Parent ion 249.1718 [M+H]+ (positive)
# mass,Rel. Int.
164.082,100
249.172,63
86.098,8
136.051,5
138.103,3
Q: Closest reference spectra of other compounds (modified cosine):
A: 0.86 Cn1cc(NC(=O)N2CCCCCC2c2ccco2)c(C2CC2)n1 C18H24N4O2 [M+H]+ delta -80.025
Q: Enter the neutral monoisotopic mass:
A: 248.1637
Q: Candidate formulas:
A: C10H21FN4O2 (-1.3 ppm), C13H20N4O (+3.3 ppm), C11H25N2O2P (-3.4 ppm); 6 CHNOPSFCl formulas within 10 ppm
Q: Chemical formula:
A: C13H20N4O
Q: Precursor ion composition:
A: C13H21N4O+
Q: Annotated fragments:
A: 164.082 C8H10N3O+, 136.051 C6H6N3O+, 86.098 C5H12N+
Q: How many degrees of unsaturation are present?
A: 6
Q: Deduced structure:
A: Cn1cc(NC(=O)NC2CC2(C)C)c(C2CC2)n1
Q: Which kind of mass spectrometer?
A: Bruker timsTOF Pro 2
Q: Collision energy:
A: 20 eV
Q: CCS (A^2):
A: 163.1
